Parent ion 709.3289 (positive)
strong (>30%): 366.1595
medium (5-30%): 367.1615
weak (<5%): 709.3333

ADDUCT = [2M+Na]+
FORMULA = C19H22FN3O2
INSTRUMENT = Bruker timsTOF Pro 2
COLLISION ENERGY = 20 eV
CCS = 263.9
